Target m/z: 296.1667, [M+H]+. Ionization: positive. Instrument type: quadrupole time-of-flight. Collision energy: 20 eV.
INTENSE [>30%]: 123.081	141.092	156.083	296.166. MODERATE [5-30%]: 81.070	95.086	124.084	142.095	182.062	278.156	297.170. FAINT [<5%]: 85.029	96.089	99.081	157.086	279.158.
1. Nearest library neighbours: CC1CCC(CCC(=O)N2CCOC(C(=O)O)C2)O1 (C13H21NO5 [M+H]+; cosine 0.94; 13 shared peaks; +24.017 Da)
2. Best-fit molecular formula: C16H22FNO3
3. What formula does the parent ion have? C16H23FNO3+
4. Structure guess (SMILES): COc1cc(F)ccc1N(C)C(=O)CCC1CCC(C)O1
